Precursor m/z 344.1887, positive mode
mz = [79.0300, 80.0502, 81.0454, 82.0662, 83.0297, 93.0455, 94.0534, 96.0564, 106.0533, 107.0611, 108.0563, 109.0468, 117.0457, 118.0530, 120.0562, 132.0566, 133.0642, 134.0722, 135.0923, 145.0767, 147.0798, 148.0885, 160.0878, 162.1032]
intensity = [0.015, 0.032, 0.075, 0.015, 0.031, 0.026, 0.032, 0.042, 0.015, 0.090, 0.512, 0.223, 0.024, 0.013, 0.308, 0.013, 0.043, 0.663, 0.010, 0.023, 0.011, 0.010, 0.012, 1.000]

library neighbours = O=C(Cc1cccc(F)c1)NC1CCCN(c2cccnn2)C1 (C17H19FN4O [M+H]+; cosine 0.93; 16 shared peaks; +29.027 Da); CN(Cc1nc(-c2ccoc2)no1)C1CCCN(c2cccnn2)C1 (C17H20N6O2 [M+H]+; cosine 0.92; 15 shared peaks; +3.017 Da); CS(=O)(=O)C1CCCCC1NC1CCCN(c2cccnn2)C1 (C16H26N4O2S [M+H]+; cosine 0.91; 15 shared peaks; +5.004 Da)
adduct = [M+H]+
candidate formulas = C17H29NO4S (-0.9 ppm), C18H22FN5O (+1.7 ppm), C10H29N7O2S2 (-2.9 ppm), C13H22F5N5 (+5.5 ppm); 36 CHNOPSFCl formulas within 10 ppm
formula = C18H22FN5O
rdbe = 10
smiles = CN(C(=O)NCc1cccc(F)c1)C1CCCN(c2cccnn2)C1
instrument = Bruker timsTOF Pro 2
collision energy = 60 eV
ccs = 182.8
